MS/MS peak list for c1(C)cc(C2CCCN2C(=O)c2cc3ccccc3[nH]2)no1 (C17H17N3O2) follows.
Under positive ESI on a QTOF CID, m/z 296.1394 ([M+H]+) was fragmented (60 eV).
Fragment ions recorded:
70.0660:7[C4H8N+] 89.0390:100 93.0578:2[C6H7N+] 116.0500:52[C8H6N+] 144.0449:43[C9H6NO+]
